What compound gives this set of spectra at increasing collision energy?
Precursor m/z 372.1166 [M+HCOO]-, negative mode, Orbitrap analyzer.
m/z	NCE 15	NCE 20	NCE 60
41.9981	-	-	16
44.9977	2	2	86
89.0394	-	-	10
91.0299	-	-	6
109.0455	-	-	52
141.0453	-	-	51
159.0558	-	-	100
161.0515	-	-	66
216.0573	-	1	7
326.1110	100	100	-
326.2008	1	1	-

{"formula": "C18H15F2N3O", "smiles": "Cc1ccc(F)cc1C(=O)NCc1ccc(-n2ccnc2)c(F)c1"}
